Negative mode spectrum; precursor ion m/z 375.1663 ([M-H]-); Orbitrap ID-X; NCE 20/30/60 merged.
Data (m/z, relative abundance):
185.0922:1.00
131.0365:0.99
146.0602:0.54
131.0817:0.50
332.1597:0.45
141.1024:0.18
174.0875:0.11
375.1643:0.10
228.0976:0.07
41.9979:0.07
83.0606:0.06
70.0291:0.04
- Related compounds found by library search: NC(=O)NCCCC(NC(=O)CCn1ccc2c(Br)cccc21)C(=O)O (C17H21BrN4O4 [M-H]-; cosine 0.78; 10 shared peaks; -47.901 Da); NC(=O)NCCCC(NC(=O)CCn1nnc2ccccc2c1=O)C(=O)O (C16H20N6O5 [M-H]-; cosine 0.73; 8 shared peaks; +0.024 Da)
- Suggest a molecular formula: C18H24N4O5
- MS2 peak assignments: 332.1597 C17H22N3O4-; 228.0976 C9H14N3O4-; 185.0922 C8H13N2O3-; 174.0875 C6H12N3O3-; 146.0602 C9H8NO-; 141.1024 C7H13N2O-; 131.0817 C5H11N2O2-; 41.9979 CNO-
- What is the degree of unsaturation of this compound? 9
- What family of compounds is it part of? Organic acids and derivatives > Carboxylic acids and derivatives > Amino acids, peptides, and analogues
- Tentative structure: COc1cccc2ccn(CCC(=O)NC(CCCNC(N)=O)C(=O)O)c12
